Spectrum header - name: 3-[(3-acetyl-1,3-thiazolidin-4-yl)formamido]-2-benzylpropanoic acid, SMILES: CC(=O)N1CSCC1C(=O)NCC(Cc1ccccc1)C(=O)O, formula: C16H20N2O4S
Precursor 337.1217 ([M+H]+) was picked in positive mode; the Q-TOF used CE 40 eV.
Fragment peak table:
Abundant (> 30 %): 88.0224 [C3H6NS+], 117.0707 [C9H9+]. Less abundant (5–30 %): 115.0555 [C9H7+], 130.0333 [C5H8NOS+], 145.0657 [C10H9O+]. Low abundance (≤ 5 %): 91.0548 [C7H7+], 133.0651 [C9H9O+], 158.0276 [C6H8NO2S+], 162.0921 [C10H12NO+], 174.0926 [C11H12NO+].
